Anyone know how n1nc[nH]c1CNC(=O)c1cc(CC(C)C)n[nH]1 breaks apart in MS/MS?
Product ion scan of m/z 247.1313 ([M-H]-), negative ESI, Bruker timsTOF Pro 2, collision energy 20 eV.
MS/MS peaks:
123.031|85 C4H3N4O-;148.088|107 C8H10N3-;166.098|1000 C8H12N3O-;178.098|28 C9H12N3O-;247.131|836 C11H15N6O-
Collision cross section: 161.9
